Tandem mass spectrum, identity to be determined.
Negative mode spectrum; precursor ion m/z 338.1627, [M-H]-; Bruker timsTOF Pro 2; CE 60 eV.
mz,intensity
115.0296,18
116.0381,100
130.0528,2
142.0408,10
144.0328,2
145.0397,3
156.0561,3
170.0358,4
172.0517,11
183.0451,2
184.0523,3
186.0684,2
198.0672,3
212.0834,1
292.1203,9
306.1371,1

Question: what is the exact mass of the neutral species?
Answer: 339.1695
Question: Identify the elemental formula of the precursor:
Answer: C18H20N5O2-
Question: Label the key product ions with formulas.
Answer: 172.0517 C9H6N3O-; 116.0381 C7H4N2-; 115.0296 C7H3N2-
Question: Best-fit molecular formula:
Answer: C18H21N5O2
Question: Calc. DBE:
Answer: 11
Question: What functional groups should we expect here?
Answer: amide, methoxy, benzene ring, pyrrolidine, imidazole, pyrazole
Question: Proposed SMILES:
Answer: COCC1CN(C(=O)c2ccc3[nH]cnc3c2)CC1c1cnn(C)c1
Question: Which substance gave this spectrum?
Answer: 5-[(3S,4R)-3-(methoxymethyl)-4-(1-methyl-1H-pyrazol-4-yl)pyrrolidine-1-carbonyl]-1H-1,3-benzodiazole
